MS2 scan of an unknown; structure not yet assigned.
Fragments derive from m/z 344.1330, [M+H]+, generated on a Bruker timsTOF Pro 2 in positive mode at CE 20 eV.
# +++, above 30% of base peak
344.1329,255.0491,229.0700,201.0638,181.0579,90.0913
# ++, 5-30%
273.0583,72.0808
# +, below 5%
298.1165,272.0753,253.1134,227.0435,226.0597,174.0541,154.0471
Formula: C14H16F3N5O2
Groups: alcohol; urea; benzene ring; trifluoromethyl
Smiles: CCC(CO)NC(=O)Nc1cn(-c2ccccc2C(F)(F)F)nn1
